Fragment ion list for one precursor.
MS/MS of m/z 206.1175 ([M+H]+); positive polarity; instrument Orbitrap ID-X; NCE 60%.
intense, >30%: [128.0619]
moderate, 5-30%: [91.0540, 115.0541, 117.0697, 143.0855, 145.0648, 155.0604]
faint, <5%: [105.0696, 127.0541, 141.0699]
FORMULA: C12H15NO2
SMILES: C(=O)(O)C1(N)CCCCc2ccccc21
